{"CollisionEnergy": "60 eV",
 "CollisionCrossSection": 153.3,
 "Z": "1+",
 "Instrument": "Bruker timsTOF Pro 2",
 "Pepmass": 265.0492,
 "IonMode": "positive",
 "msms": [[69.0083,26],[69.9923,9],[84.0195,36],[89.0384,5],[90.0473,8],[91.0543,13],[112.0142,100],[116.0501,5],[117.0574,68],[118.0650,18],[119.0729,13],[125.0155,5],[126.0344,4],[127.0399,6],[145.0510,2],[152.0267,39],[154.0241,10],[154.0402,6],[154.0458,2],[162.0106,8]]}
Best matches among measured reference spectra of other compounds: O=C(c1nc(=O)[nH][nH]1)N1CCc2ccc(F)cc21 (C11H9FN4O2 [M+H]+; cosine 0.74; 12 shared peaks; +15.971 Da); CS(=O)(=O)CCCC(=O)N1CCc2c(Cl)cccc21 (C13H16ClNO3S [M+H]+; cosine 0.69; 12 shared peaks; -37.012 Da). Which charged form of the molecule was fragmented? [M+H]+. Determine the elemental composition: C11H9ClN4O2. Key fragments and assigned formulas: 152.0267 C8H7ClN+; 117.0574 C8H7N+; 112.0142 C3H2N3O2+; 84.0195 C2H2N3O+; 69.0083 C2HN2O+. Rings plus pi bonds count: 9. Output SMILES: O=C(c1nc(=O)[nH][nH]1)N1CCc2c(Cl)cccc21.
